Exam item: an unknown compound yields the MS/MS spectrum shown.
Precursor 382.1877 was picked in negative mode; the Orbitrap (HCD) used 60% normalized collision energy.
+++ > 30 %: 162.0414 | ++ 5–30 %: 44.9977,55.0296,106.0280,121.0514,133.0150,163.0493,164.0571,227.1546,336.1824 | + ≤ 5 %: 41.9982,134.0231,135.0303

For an [M+HCOO]- ion, the uncharged species has mass 382.1877 - 44.9982 = 337.1895 Da.
Candidates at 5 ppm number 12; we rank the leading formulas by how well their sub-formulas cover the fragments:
C19H23N5O -2.3 ppm, 98%
C11H25ClFN9 -3.1 ppm, 26%
C14H23F4N5 +1.6 ppm, 25%
C12H28N5O4P +4.8 ppm, 13%
Result: C19H23N5O explains the most MS/MS signal at -2.3 ppm, RDBE 11.
Taking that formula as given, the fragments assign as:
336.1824 C19H22N5O-, loss of formic acid from the adduct (CH2O2)
164.0571 C6H6N5O-, loss of C14H18O2
163.0493 C6H5N5O-, loss of C14H19O2
162.0414 C6H4N5O-, loss of C14H20O2
133.0150 C5HN4O-, loss of C15H23NO2
Bond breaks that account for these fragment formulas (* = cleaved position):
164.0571 *CNc1nc2[nH]ncc2c(=O)[nH]1
163.0493 *CNc1nc2[nH]ncc2c(=O)[nH]1
162.0414 *CNc1nc2[nH]ncc2c(=O)[nH]1
133.0150 *c1nc2[nH]ncc2c(=O)[nH]1
Which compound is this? 6-({[1-(2,4-dimethylphenyl)cyclopentyl]methyl}amino)-1H,4H,7H-pyrazolo[3,4-d]pyrimidin-4-one, C19H23N5O, SMILES c1(=O)[nH]c(NCC2(c3ccc(C)cc3C)CCCC2)nc2[nH]ncc12.
